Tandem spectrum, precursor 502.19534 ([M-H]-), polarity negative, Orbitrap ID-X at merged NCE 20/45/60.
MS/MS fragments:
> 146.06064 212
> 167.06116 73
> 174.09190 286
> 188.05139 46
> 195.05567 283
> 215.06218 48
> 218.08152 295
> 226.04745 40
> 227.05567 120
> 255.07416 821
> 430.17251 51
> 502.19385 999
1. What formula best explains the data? C26H28F3N3O4
2. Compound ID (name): glucagon receptor antagonists-4
3. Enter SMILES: CCCC(Oc1cc(C)c(-n2cc(C(F)(F)F)cn2)c(C)c1)c1ccc(C(=O)NCCC(=O)O)cc1
